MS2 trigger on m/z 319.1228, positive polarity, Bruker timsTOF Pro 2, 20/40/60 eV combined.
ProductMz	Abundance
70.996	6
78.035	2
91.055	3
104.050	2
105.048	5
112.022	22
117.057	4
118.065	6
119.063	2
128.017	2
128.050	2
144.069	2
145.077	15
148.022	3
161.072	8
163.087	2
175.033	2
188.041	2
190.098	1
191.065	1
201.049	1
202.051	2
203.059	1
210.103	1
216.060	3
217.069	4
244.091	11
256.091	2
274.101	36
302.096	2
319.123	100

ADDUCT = [M+H]+
NEUTRAL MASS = 318.1150
PRECURSOR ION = C15H19N4O2S+
FRAGMENTS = 274.101 C14H16N3OS+, 145.077 C9H9N2+, 112.022 C5H6NS+
NEUTRAL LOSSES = CH3NO (formamide (or NH3 + CO)) to 274.101
FORMULA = C15H18N4O2S
RDBE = 9
GROUPS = amide, aniline nitrogen, pyridine, pyrrolidine, thiazole
SMILES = C(OC1CCN(c2ccnc(C(N)=O)c2)C1)c1csc(C)n1
